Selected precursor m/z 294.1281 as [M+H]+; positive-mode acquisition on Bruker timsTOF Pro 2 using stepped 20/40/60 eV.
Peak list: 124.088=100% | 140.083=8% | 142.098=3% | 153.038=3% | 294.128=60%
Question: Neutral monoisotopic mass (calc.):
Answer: 293.1198
Question: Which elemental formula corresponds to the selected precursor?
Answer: C14H20N3O2S+
Question: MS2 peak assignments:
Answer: 153.038 C8H9OS+, 124.088 C6H10N3+
Question: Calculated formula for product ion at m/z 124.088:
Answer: C6H10N3+
Question: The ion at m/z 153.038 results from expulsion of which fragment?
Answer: C6H11N3O
Question: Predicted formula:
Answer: C14H19N3O2S
Question: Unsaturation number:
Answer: 7
Question: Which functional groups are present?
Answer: sulfone; benzene ring
Question: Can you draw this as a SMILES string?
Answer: CCc1nnc(CS(=O)(=O)c2ccc(C)c(C)c2)n1C
